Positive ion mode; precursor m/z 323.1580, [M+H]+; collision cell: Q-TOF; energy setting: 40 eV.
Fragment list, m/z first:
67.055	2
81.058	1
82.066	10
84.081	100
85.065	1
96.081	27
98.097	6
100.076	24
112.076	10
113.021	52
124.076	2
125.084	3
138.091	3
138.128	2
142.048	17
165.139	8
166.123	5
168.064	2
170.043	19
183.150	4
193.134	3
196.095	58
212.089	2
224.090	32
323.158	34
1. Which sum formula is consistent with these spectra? C14H21F3N2O3
2. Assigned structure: O=C(COCC(F)(F)F)N1CCCC(N2CCCCC2=O)C1
